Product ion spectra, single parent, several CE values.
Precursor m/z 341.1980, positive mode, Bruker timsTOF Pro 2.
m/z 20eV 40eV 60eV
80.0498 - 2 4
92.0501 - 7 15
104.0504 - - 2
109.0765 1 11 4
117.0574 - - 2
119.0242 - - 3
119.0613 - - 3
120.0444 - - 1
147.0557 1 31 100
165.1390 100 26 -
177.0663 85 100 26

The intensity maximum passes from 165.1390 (C10H17N2+) at low energy to 147.0557 (C8H7N2O+) at high energy.
- What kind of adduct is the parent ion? [M+H]+
- Fragment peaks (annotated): 177.0663 C9H9N2O2+, 165.1390 C10H17N2+, 147.0557 C8H7N2O+, 109.0765 C6H9N2+, 92.0501 C6H6N+
- Formula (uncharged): C19H24N4O2
- Proposed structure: CC(C)CN(Cc1ccccn1)C(=O)Nc1cnc2c(c1)COCC2
- State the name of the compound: 3-(2-methylpropyl)-1-{5H,7H,8H-pyrano[4,3-b]pyridin-3-yl}-3-[(pyridin-2-yl)methyl]urea
